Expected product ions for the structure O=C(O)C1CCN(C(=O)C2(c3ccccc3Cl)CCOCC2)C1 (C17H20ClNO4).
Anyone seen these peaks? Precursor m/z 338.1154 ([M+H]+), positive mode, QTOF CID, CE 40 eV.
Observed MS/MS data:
{"mz": 195.0578, "int": 23} = C11H12ClO+
{"mz": 177.0472, "int": 25} = C11H10Cl+
{"mz": 167.0262, "int": 2} = C9H8ClO+
{"mz": 165.0473, "int": 27} = C10H10Cl+
{"mz": 151.0317, "int": 48} = C9H8Cl+
{"mz": 149.0158, "int": 3} = C9H6Cl+
{"mz": 142.0783, "int": 29} = C11H10+
{"mz": 141.0707, "int": 10} = C11H9+
{"mz": 139.0318, "int": 34} = C8H8Cl+
{"mz": 138.9954, "int": 5}
{"mz": 130.0784, "int": 11} = C10H10+
{"mz": 129.0704, "int": 6} = C10H9+
{"mz": 125.0160, "int": 100} = C7H6Cl+
{"mz": 116.0644, "int": 6} = C9H8+
{"mz": 115.0551, "int": 5} = C9H7+
{"mz": 103.0551, "int": 4} = C8H7+
